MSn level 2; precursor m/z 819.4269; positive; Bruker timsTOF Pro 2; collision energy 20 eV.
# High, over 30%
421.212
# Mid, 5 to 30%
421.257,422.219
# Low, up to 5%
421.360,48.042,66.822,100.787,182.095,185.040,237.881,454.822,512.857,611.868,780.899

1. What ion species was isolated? [2M+Na]+
2. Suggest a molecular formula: C23H30N2O4
3. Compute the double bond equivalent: 10
4. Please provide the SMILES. COc1ccc(C(=O)Nc2cc(CN3CCOCC3)ccc2C)c(OC(C)C)c1
5. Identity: 4-methoxy-N-{2-methyl-5-[(morpholin-4-yl)methyl]phenyl}-2-(propan-2-yloxy)benzamide
